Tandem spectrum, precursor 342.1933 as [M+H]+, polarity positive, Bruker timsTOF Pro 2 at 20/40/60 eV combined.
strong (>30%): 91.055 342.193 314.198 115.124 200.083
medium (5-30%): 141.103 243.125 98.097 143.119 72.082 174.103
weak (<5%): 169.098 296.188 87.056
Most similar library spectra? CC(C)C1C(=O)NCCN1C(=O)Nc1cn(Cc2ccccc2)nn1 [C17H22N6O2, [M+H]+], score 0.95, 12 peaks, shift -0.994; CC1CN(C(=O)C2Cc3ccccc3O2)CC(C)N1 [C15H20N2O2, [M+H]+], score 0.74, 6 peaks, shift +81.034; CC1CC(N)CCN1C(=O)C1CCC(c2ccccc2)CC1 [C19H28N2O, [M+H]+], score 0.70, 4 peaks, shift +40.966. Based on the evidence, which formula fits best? C18H23N5O2. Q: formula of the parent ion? C18H24N5O2+. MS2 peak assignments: 314.198 C17H24N5O+; 243.125 C13H15N4O+; 200.083 C11H10N3O+; 143.119 C7H15N2O+; 141.103 C7H13N2O+; 115.124 C6H15N2+; 98.097 C6H12N+; 91.055 C7H7+. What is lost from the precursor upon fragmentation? CO (carbon monoxide) to 314.198. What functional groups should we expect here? lactam, urea, benzene ring, piperazine, pyrazole. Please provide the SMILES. CC(C)C1C(=O)NCCN1C(=O)Nc1ccn(Cc2ccccc2)n1.
